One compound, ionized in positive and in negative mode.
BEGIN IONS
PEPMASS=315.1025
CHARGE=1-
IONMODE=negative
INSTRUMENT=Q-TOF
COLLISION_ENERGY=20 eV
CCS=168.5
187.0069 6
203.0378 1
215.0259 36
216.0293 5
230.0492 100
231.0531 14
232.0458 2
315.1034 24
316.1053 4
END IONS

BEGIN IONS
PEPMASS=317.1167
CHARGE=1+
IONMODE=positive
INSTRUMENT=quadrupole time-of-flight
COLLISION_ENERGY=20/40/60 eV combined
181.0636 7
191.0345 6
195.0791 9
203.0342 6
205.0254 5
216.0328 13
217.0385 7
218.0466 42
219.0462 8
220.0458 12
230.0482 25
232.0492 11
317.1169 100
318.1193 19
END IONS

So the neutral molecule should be 316.1098 from 315.1025 as [M-H]-; 316.1094 from 317.1167 as [M+H]+.
Q: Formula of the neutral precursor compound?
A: C16H17ClN4O
Q: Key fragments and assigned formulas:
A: from the [M-H]- precursor, 230.0492 C12H9ClN3-, 187.0069 C10H4ClN2-
Q: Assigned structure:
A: CC(C)NC(=O)CN(C)c1c(C#N)cnc2ccc(Cl)cc12
